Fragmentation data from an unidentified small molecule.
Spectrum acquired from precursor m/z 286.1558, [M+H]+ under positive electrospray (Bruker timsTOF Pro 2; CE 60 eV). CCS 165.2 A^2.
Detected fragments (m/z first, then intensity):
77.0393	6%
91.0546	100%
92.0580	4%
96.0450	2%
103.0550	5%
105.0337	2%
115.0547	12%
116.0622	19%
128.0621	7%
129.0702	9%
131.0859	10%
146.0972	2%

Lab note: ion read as [M+H]+, so M = 286.1558 - 1.0073 = 285.1485 Da.
21 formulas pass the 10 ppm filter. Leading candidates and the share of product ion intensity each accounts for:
C13H20FN3O3 -1.2 ppm, 88%
C16H19N3O2 +2.8 ppm, 100%
C14H24NO3P -3.0 ppm, 85%
C9H16FN9O +8.2 ppm, 97%
C11H17F2N7 -9.9 ppm, 95%
Given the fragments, C16H19N3O2 is the most plausible formula (+2.8 ppm; RDBE 9).
Major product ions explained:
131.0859 C10H11+, loss of C6H9N3O2
129.0702 C10H9+, loss of C6H11N3O2
128.0621 C10H8+, loss of C6H12N3O2
116.0622 C9H8+, loss of C7H12N3O2
115.0547 C9H7+, loss of C7H13N3O2
91.0546 C7H7+, loss of C9H13N3O2; benzyl/tropylium
77.0393 C6H5+, loss of C10H15N3O2; phenyl
Rough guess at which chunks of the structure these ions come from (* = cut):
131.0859 *CCCC(*)c1ccccc1
129.0702 *CCCC(*)c1ccccc1
116.0622 *CCC(*)c1ccccc1
115.0547 *CCC(*)c1ccccc1
Verdict: Cc1cc(CNC(=O)N2CCCC2c2ccccc2)no1 (formula C16H19N3O2).
A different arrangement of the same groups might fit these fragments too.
